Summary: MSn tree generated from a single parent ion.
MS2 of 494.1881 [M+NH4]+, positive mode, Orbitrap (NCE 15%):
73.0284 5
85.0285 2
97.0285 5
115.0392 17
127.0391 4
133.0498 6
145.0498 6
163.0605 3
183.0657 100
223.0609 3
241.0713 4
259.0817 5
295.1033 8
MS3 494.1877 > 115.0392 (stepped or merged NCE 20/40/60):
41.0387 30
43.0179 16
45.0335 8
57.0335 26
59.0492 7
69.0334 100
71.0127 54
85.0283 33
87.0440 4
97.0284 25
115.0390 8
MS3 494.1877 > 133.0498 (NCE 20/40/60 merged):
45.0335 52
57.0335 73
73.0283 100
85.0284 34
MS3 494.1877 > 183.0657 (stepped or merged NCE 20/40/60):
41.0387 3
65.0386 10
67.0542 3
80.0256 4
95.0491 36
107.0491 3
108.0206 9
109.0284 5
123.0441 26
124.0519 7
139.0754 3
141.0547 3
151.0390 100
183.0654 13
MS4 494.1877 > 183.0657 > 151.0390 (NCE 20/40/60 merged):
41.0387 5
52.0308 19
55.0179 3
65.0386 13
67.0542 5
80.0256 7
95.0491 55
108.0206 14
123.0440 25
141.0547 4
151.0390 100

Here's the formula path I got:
C20H32NO13+ -(C15H25NO10)-> C5H7O3+
C20H32NO13+ -(C15H23NO9)-> C5H9O4+
C20H32NO13+ -(C11H21NO9)-> C9H11O4+ -(CH4O)-> C8H7O3+
- Write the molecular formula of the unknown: C20H28O13
- Canonical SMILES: COC(=O)c1ccc(OC)cc1OC1OC(COC2OCC(O)C(O)C2O)C(O)C(O)C1O
- Name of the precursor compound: Primeverin
